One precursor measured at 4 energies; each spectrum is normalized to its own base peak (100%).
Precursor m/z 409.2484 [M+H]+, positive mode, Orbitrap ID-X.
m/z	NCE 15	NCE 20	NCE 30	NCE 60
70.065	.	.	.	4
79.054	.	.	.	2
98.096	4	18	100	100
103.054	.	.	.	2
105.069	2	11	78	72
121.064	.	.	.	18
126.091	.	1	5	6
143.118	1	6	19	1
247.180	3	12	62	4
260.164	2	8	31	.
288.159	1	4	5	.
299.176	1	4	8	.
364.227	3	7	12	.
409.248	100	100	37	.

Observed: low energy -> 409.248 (C25H33N2O3+) base peak; high energy -> 98.096 (C6H12N+) base peak.
Fragments	260.164 C16H22NO2+; 247.180 C15H23N2O+; 143.118 C7H15N2O+; 121.064 C8H9O+; 105.069 C8H9+; 98.096 C6H12N+
Formula	C25H32N2O3
Name	1-[3-(4-METHOXYPHENYL)PROPANOYL]-3-METHYL-N-[(2-METHYLPHENYL)METHYL]PIPERIDINE-3-CARBOXAMIDE
Smiles	c1(CNC(=O)C2(C)CCCN(C(=O)CCc3ccc(OC)cc3)C2)ccccc1C
